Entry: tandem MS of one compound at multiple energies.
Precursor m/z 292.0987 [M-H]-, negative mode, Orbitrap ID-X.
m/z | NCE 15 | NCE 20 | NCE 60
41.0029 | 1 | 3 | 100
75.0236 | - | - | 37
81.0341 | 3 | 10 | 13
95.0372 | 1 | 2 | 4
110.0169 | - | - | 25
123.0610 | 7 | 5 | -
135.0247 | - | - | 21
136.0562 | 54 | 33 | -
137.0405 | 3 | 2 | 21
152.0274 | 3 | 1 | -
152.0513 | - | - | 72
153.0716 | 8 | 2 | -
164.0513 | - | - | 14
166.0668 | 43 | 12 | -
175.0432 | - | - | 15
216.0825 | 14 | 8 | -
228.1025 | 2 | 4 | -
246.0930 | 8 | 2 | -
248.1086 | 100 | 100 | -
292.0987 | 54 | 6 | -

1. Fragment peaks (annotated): 248.1086 C14H15FNO2-; 216.0825 C13H11FNO-; 164.0513 C9H7FNO-; 152.0513 C8H7FNO-; 137.0405 C8H6FO-; 136.0562 C8H7FN-; 135.0247 C8H4FO-; 110.0169 C6H3FO-
2. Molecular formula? C15H16FNO4
3. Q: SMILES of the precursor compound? COc1ccc(C(C)NCc2ccc(C(=O)O)o2)cc1F
